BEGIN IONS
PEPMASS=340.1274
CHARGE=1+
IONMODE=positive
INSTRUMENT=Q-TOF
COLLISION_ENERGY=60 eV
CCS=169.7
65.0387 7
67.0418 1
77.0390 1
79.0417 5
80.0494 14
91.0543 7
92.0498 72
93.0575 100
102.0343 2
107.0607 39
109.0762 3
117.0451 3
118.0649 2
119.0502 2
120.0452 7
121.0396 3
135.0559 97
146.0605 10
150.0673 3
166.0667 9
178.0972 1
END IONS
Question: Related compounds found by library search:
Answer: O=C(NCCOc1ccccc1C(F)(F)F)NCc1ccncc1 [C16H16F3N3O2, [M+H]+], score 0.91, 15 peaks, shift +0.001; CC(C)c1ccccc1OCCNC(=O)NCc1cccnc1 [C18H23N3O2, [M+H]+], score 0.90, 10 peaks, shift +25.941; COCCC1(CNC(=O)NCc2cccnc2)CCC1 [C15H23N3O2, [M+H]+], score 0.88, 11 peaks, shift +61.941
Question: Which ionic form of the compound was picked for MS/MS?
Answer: [M+H]+
Question: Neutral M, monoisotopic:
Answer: 339.1195
Question: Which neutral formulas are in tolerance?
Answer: C16H16F3N3O2 (+2.0 ppm), C21H19ClFN (+3.3 ppm), C15H22N3O2PS (+9.1 ppm), C14H15F6N3 (+9.2 ppm); 64 CHNOPSFCl formulas within 10 ppm
Question: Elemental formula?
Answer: C16H16F3N3O2
Question: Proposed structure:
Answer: O=C(NCCOc1ccccc1C(F)(F)F)NCc1cccnc1
Question: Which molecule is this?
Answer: 1-[(pyridin-3-yl)methyl]-3-{2-[2-(trifluoromethyl)phenoxy]ethyl}urea
